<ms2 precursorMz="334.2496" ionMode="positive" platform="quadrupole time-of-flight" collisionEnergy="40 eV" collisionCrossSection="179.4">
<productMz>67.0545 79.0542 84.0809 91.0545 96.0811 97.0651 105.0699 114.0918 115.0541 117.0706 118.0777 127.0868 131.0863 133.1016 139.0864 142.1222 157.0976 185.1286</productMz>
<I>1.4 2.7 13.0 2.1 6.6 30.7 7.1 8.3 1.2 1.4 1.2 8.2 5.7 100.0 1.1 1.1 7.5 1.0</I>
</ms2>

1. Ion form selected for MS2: [M+H]+
2. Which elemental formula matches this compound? C19H31N3O2
3. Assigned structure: Cc1ccc(C)c(C(C)NC(=O)NCC2(N(C)C)CCOCC2)c1
